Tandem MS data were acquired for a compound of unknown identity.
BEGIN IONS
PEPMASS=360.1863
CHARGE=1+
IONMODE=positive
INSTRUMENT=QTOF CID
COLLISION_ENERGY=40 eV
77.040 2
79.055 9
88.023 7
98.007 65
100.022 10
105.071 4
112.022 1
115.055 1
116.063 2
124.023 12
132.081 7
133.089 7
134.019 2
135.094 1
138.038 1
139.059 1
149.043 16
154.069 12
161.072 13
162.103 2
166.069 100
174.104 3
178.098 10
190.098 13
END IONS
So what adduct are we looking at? [M+H]+. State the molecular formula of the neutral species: C18H25N5OS. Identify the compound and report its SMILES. NC(=O)c1cnn2c1CC(CNCc1cnc(C3CCCC3)s1)CC2.
